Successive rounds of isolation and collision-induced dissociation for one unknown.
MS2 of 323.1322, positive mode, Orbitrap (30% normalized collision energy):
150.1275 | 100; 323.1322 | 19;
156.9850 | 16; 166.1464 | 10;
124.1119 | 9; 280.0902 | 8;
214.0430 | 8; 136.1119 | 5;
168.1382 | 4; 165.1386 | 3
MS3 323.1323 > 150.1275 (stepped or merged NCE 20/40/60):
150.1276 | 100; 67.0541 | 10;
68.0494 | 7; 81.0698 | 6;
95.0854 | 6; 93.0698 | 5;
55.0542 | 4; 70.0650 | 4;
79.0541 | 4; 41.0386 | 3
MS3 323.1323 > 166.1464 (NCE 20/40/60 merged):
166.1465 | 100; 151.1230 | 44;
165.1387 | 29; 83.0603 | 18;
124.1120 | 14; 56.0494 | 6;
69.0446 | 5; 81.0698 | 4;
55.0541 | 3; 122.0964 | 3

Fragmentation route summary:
C17H21ClFN2O+ -(C7H5ClFNO)-> C10H16N+
C17H21ClFN2O+ -(C7H3ClFO)-> C10H18N2+
{"adduct": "[M+H]+", "formula": "C17H20ClFN2O", "smiles": "O=C(c1ccc(F)cc1Cl)N1CC(N2CC3CCCC3C2)C1"}
